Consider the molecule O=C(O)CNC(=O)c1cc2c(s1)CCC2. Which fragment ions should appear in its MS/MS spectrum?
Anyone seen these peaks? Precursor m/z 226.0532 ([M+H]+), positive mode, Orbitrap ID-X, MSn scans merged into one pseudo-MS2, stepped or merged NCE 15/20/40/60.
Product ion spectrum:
44.979 = 104
70.995 = 71
77.038 = 111
79.054 = 259
82.995 = 22 (C4H3S+)
94.995 = 23 (C5H3S+)
95.049 = 89
123.026 = 87 (C7H7S+)
151.021 = 1000 (C8H7OS+)
